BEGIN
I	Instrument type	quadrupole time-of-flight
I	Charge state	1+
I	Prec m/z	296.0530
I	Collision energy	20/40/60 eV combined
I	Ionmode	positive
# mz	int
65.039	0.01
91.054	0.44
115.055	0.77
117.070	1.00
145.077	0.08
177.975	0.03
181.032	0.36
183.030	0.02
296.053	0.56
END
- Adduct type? [M+H]+
- From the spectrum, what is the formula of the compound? C12H13N3O2S2
- Which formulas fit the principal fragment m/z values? 181.032 C9H9O2S+, 117.070 C9H9+, 115.055 C9H7+, 91.054 C7H7+
- Can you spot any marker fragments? 91.054 = benzyl/tropylium
- Identify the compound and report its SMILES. Cc1nnc(NS(=O)(=O)c2ccc3c(c2)CCC3)s1
